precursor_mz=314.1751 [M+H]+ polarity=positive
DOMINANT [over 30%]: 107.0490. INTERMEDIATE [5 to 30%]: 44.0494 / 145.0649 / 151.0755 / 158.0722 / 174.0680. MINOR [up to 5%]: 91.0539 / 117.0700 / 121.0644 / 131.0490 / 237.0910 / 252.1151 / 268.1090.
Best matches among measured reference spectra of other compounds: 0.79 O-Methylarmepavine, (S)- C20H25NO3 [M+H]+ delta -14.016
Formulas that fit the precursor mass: C19H23NO3 (+0.1 ppm), C12H29ClN3O2P (-2.5 ppm), C14H24ClN5O (+2.8 ppm), C14H26F3NOS (-2.9 ppm), C13H24N5O2P (+3.4 ppm); 14 CHNOPSFCl formulas within 5 ppm
Formula: C19H23NO3
Exercise: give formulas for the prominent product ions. 151.0755 C9H11O2+, 107.0490 C7H7O+, 44.0494 C2H6N+
Which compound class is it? Isoquinolines and derivatives / Benzylisoquinolines
Enter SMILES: c12cc(OC)c(OC)cc1CCN(C)C2Cc1ccc(O)cc1
Which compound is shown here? Armepavine
Which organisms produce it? Nelumbo nucifera, Berberis integerrima, Berberis turcomanica, Nelumbo lutea and 6 more
Which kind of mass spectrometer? Orbitrap ID-X
Which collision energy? NCE 60
